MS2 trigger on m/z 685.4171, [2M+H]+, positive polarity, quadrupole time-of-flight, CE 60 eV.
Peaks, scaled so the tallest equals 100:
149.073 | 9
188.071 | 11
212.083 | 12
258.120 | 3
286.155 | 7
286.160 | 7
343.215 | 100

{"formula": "C19H26N4O2", "fragments": "286.155 C16H20N3O2+; 212.083 C12H10N3O+; 149.073 C8H9N2O+", "rdbe": "9", "smiles": "N(C(=O)c1cc(C(C)C)on1)c1cc(C)cc(N2CCN(C)CC2)c1"}
